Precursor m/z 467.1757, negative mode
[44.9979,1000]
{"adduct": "[M+HCOO]-", "formula": "C23H26N4O2S", "smiles": "Cc1ccc(-n2c(N3CCC(C(=O)NCC4CC4)CC3)nc3ccsc3c2=O)cc1", "name": "N-(CYCLOPROPYLMETHYL)-1-[3-(4-METHYLPHENYL)-4-OXO-3H,4H-THIENO[3,2-D]PYRIMIDIN-2-YL]PIPERIDINE-4-CARBOXAMIDE", "instrument": "Orbitrap ID-X", "collision_energy": "NCE 60"}
